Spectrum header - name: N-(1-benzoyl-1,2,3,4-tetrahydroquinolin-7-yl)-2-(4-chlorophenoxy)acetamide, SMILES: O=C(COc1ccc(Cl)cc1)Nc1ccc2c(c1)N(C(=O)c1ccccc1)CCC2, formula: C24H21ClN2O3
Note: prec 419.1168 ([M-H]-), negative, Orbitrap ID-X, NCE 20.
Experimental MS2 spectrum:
419.1161:100[C24H20ClN2O3-] 361.1102:69[C22H18ClN2O-] 126.9949:40[C6H4ClO-] 252.1020:12[C16H14NO2-] 166.9897:3[C8H4ClO2-] 251.1183:2[C16H15N2O-] 126.0109:2
